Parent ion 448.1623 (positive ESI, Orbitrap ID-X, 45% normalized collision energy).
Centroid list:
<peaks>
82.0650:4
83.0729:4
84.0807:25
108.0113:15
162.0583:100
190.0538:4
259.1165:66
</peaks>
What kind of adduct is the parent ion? [M+H]+. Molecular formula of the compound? C18H24F3N5O3S. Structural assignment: CS(=O)(=O)N1CCC(C(=O)N2CC3CN(c4nccc(C(F)(F)F)n4)CC3C2)CC1.
